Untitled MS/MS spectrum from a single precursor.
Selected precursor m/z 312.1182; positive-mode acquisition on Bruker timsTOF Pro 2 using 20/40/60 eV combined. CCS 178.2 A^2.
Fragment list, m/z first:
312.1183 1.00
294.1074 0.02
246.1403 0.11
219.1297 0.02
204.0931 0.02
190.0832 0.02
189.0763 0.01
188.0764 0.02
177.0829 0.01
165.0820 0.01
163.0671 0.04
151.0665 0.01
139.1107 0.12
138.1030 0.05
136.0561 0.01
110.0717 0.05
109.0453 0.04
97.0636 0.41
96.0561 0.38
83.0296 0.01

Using [M+H]+, the arithmetic 312.1182 - 1.0073 gives 311.1109 Da for M.
Entry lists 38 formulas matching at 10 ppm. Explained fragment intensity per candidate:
C15H22NO2PS +0.1 ppm, 96%
C14H18FN3O2S +1.8 ppm, 100%
C13H23ClFNO2S -4.1 ppm, 96%
C9H21N5O3S2 +7.5 ppm, 96%
The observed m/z 109.0453 matches C7H6F+, which is contained in C14H18FN3O2S and absent from C9H21N5O3S2.
Chosen: C14H18FN3O2S. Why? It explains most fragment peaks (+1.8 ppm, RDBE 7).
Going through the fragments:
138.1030 C7H12N3+, loss of C7H7FO2S
110.0717 C5H8N3+, loss of C9H11FO2S
109.0453 C7H6F+, loss of C7H13N3O2S; fluorobenzyl
96.0561 C4H6N3+, loss of C10H13FO2S
Fragment-to-structure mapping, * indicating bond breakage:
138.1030 *Nc1cc(CCCC)n[nH]1
110.0717 *CCc1cc(N*)[nH]n1
109.0453 *c1cc(C)cc(F)c1
96.0561 *Cc1cc(N*)[nH]n1
Note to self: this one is c1c(C)cc(F)cc1S(=O)(=O)Nc1cc(CCCC)n[nH]1, C14H18FN3O2S.
